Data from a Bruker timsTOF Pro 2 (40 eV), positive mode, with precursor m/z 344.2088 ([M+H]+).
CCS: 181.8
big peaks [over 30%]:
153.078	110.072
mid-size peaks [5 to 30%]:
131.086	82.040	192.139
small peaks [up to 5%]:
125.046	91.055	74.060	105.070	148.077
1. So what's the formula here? C18H25N5O2
2. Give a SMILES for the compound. C(C)n1cnnc1CNC(=O)N1CCOC(CCc2ccccc2)C1
